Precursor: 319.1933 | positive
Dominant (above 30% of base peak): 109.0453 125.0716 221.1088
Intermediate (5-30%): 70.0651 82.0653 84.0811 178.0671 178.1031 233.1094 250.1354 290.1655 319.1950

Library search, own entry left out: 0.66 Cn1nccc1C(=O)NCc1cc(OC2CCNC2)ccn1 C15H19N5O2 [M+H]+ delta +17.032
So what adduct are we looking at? [M+H]+
Formulas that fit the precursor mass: C9H25ClF2N8 (+0.5 ppm), C17H23FN4O (+1.4 ppm), C15H28FN2O2P (-3.8 ppm), C11H25F3N4O3 (-5.8 ppm), C17H28F2OS (+9.8 ppm); 19 CHNOPSFCl formulas within 10 ppm
Empirical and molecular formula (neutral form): C17H23FN4O
Which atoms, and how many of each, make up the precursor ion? C17H24FN4O+
What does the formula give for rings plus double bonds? 8
Please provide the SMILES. NC1CN(C(=O)NC2C3CNCC32)CCC1c1ccc(F)cc1
Instrument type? Bruker timsTOF Pro 2
CE: 20/40/60 eV combined
Collision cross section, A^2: 183.3
